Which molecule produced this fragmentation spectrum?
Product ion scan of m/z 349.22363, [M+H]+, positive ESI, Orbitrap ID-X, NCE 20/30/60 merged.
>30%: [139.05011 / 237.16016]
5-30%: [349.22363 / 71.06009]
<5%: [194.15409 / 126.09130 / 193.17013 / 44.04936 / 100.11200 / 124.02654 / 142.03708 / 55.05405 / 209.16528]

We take [M+H]+, so the intact neutral weighs 349.22363 - 1.0073 = 348.2164 Da.
My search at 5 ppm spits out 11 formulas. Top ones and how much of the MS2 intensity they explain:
C18H28N4O3 +0.6 ppm, 100%
C13H29ClN8O +3.1 ppm, 36%
C12H29N8O2P +3.6 ppm, 99%
Chosen: C18H28N4O3. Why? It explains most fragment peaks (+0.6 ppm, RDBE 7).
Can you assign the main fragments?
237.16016 C13H21N2O2+, loss of C5H8N2O
194.15409 C12H20NO+, loss of C6H9N3O2
139.05011 C6H7N2O2+, loss of C12H22N2O
126.09130 C7H12NO+, loss of C11H17N3O2
71.06009 C3H7N2+, loss of C15H22N2O3
Output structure COc1nn(C)cc1C(=O)N1CCC(C(=O)N2CCCC(C)C2)CC1, formula C18H28N4O3.
Stereochemistry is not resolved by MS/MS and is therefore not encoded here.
